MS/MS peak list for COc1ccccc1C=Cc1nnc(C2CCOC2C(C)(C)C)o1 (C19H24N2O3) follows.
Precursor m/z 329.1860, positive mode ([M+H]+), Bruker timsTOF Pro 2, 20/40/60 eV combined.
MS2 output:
strong (>30%): 329.1866 [C19H25N2O3+] 161.0602
medium (5-30%): 105.0702 [C8H9+] 118.0417 [C8H6O+] 243.1133 [C14H15N2O2+] 146.0366
CCS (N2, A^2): 188.3
